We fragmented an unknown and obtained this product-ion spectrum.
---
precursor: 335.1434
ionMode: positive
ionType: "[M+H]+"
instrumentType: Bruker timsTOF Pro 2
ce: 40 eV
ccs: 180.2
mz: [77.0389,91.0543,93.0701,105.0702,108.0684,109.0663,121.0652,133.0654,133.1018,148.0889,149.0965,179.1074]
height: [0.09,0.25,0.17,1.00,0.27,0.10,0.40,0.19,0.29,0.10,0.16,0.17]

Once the [M+H]+ adduct is accounted for, M = 335.1434 - 1.0073 = 334.1361 Da.
62 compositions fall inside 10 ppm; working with C17H22N2O3S (+3.0 ppm; RDBE 8).
Here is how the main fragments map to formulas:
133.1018 C10H13+, loss of C7H10N2O3S
121.0652 C8H9O+, loss of C9H14N2O2S
108.0684 C6H8N2+, loss of C11H15O3S
105.0702 C8H9+, loss of C9H14N2O3S
91.0543 C7H7+, loss of C10H16N2O3S; benzyl/tropylium
Rough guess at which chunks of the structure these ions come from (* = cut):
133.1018 *c1cc(C)c(C(C)C)cc1*
121.0652 *c1cc(*)c(OC)cc1C
108.0684 *Nc1cccc(C)n1
The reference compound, COc1cc(C)c(C(C)C)cc1S(=O)(=O)Nc1cccc(C)n1, has the formula C17H22N2O3S.
